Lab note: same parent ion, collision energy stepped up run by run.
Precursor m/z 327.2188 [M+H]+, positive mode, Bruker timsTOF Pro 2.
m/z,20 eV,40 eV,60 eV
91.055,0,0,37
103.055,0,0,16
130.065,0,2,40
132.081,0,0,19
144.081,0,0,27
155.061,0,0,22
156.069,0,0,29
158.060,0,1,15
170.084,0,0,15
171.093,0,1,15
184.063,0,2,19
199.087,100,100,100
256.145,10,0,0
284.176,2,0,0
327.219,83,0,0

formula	C19H26N4O
smiles	CCN1CCCN(C(=O)c2cnn(-c3ccccc3C)c2C)CC1
